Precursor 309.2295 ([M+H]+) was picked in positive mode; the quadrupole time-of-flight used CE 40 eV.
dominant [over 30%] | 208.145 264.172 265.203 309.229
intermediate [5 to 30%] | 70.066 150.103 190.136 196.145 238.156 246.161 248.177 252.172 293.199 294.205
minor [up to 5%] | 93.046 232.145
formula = C16H28N4O2
smiles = COCc1cc(N2CC(O)C(N(C)C)C2)nc(C(C)(C)C)n1
